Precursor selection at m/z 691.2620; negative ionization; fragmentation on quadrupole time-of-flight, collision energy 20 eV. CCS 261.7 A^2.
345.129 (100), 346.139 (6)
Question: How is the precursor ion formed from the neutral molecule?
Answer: [2M-H]-
Question: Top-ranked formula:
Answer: C18H22N2O3S
